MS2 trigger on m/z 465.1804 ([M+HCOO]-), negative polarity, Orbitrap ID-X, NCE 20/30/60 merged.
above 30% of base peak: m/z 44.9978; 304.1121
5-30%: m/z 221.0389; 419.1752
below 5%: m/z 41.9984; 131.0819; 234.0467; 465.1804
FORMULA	C20H28N4O4S
GROUPS	methoxy; sulfonamide; urea; benzene ring; piperidine
SMILES	COCCCNC(=O)NC1CCN(C2=NS(=O)(=O)C(c3ccccc3)=C2C)CC1
NAME	1-(3-METHOXYPROPYL)-3-[1-(4-METHYL-1,1-DIOXIDO-5-PHENYL-3-ISOTHIAZOLYL)-4-PIPERIDINYL]UREA
